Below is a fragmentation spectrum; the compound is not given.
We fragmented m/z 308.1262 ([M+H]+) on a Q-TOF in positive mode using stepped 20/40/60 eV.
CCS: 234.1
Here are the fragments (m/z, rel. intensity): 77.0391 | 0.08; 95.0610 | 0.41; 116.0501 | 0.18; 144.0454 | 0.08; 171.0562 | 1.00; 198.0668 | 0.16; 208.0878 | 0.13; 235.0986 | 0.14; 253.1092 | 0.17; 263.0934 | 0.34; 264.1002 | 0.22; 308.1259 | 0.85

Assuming [M+H]+, subtracting the adduct gives 308.1262 - 1.0073 = 307.1189 Da for the neutral.
Candidates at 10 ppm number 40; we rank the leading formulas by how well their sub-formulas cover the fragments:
C12H14FN7O2 -1.2 ppm, 100%
C15H13N7O +2.5 ppm, 100%
C13H18N5O2P -2.9 ppm, 96%
C14H17N3O5 +6.8 ppm, 90%
Equal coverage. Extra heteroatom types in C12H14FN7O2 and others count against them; C15H13N7O stands (+2.5 ppm, RDBE 13).
Annotated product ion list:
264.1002 C13H10N7+, loss of C2H4O
95.0610 C5H7N2+, loss of C10H7N5O
77.0391 C6H5+, loss of C9H9N7O; phenyl
We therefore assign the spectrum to c1cn(C)c(Cn2nnc3c(cnn3-c3ccccc3)c2=O)n1, a compound of formula C15H13N7O.
